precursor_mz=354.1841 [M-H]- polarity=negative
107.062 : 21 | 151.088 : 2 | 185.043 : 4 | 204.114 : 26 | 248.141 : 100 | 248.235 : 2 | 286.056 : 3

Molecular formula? C20H25N3O3
Fragmentation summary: 107.062 C6H7N2-
What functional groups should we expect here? amide; benzene ring; pyrazole
SMILES: CC1Cc2c(C(=O)N3Cc4ccccc4OC(C)(C)C3)n[nH]c2C(C)O1
MS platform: Bruker timsTOF Pro 2
Which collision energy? stepped 20/40/60 eV
Collision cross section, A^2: 190.8
